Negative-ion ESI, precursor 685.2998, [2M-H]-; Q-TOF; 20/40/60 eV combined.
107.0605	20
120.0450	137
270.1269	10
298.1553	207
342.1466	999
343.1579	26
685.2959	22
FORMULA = C18H21N3O4
RDBE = 10
SMILES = C(=O)(O)c1cccc(C(=O)NCC2CCOC2c2ccnn2CC)c1
NAME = 3-({[(2R,3S)-2-(1-ethyl-1H-pyrazol-5-yl)oxolan-3-yl]methyl}carbamoyl)benzoic acid
